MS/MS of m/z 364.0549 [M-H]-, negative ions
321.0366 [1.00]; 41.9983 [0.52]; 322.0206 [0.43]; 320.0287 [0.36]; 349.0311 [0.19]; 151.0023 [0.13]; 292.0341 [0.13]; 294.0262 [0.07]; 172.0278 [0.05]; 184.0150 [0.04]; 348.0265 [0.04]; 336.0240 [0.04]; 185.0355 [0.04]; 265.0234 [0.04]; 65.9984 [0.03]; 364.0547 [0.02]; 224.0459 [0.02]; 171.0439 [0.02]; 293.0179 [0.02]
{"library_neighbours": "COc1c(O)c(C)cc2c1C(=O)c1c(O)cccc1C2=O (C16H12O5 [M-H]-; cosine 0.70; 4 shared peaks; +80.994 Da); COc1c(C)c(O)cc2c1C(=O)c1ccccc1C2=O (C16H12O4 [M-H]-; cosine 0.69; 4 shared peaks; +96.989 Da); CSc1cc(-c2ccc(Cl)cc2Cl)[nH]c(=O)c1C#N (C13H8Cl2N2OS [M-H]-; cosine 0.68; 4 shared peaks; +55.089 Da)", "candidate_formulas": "C10H11F3N7O3P (+2.4 ppm), C19H12FN3O2S (-3.4 ppm), C15H8FN9S (+3.9 ppm), C11H19ClF2NO6P (+4.2 ppm); 73 CHNOPSFCl formulas within 5 ppm", "formula": "C19H12FN3O2S", "diagnostic_ions": "41.9983 = cyanate", "smiles": "o1c(=O)[nH]c2cc3c(cc12)C(c1cc2c(F)cccc2s1)=NN=C(C)C3", "name": "Afizagabar", "instrument": "Orbitrap ID-X", "collision_energy": "NCE 60%"}
